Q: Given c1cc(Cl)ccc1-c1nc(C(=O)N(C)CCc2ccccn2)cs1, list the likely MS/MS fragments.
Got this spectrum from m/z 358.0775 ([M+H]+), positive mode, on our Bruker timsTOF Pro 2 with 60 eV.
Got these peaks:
**BIG PEAKS (> 30 %)** 106.0654 [C7H8N+]
**MID-SIZE PEAKS (5–30 %)** 78.0339 [C5H4N+] 150.0111 193.9832 [C9H5ClNS+] 221.9783 [C10H5ClNOS+]
**SMALL PEAKS (≤ 5 %)** 77.0385 [C6H5+] 159.0145 [C9H5NS+]
CCS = 187.1
